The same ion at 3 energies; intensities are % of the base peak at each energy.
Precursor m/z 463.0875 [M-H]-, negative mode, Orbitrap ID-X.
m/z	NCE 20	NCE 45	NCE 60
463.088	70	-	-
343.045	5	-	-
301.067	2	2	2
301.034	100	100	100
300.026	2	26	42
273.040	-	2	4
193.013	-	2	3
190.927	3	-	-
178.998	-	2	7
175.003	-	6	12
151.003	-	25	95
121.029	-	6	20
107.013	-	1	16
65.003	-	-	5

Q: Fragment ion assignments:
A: 301.034 C15H9O7-, 300.026 C15H8O7-, 175.003 C9H3O4-, 151.003 C7H3O4-, 107.013 C6H3O2-
Q: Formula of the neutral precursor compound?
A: C21H20O12
Q: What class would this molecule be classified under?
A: Phenylpropanoids and polyketides / Flavonoids
Q: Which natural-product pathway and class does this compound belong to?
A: Shikimates and Phenylpropanoids > Flavonoids
Q: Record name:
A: Quercimeritrin
Q: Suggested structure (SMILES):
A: O=c1c(O)c(-c2ccc(O)c(O)c2)oc2cc(OC3OC(CO)C(O)C(O)C3O)cc(O)c12
Q: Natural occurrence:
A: Salix purpurea, Salix pentandroides, Salix caprea, among others
